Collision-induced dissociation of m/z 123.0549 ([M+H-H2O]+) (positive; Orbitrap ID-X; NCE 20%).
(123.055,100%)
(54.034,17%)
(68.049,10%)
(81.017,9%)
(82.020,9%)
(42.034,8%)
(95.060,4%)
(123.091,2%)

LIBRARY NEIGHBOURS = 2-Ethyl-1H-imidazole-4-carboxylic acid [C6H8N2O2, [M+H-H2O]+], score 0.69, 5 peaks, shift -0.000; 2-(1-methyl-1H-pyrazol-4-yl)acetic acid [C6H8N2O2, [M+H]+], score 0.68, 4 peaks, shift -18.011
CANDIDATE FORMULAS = C6H8N2O2 (-2.8 ppm)
FORMULA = C6H8N2O2
PRECURSOR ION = C6H7N2O+
FRAGMENTS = 95.060 C5H7N2+
SMILES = Cc1cn(C)nc1C(=O)O
NAME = 1,4-Dimethyl-1H-pyrazole-3-carboxylic acid
